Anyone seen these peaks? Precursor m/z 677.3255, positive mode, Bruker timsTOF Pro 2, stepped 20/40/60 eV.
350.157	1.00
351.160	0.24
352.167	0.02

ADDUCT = [2M+Na]+
NEUTRAL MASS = 327.1671
FORMULA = C15H20F3N5
PRECURSOR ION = C30H40F6N10Na+
FRAGMENTS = 350.157 C15H20F3N5Na+
RDBE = 7
